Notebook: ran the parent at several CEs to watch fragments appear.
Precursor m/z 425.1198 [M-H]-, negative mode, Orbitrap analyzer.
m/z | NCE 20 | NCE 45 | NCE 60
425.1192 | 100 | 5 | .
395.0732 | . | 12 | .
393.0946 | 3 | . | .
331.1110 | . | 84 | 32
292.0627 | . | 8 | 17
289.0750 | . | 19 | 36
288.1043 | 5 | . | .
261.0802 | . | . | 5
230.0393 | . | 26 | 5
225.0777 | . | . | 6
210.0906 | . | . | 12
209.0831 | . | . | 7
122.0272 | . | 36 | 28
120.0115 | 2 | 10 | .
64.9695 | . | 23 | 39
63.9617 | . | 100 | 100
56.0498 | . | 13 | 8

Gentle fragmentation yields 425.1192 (C19H25N2O5S2-) as the main ion, while stronger fragmentation makes 63.9617 (O2S-) the main ion.
{"fragments": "395.0732 C17H19N2O5S2-, 122.0272 C3H8NO2S-, 63.9617 O2S-, 56.0498 C3H6N-", "formula": "C19H26N2O5S2", "smiles": "c1cc(-c2ccc(S(=O)(=O)NC(C)C)cc2)c(S(=O)(=O)NC(C)C)cc1OC"}
